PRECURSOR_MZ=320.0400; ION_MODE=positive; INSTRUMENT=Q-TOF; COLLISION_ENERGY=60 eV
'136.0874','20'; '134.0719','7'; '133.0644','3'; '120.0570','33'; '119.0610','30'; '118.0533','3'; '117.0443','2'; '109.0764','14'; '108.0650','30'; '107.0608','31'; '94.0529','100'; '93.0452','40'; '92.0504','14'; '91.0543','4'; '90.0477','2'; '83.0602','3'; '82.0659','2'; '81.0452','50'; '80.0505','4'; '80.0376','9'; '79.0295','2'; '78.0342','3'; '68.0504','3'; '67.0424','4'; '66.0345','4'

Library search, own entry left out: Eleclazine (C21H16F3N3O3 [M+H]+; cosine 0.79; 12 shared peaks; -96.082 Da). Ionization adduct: [M+H]+. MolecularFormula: C14H14BrN3O. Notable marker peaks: 91.0543 = benzyl/tropylium. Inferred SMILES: Brc1ccc2c(c1)CN(Cc1ncccn1)CCO2.
